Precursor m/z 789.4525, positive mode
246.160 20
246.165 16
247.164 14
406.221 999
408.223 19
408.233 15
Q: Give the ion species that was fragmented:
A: [2M+Na]+
Q: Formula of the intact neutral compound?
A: C21H29N5O2
Q: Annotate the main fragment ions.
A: 406.221 C21H29N5NaO2+
Q: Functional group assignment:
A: tertiary amine, pyrrolidine
Q: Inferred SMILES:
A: C1CCC(c2noc(CN3CC4CCCC4(c4nc(CC5CC5)no4)C3)n2)C1
Q: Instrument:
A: Bruker timsTOF Pro 2
Q: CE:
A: 40 eV
Q: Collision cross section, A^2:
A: 272.7
